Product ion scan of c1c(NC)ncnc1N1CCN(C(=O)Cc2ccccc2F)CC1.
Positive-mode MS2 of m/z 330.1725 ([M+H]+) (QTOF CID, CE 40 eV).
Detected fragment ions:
Large [>30%]: 151.098, 194.140, 109.045
Medium [5-30%]: 206.098, 125.083, 177.113, 135.061, 138.090, 107.061, 330.172
Small [<5%]: 180.082, 150.103
CCS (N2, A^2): 179.4
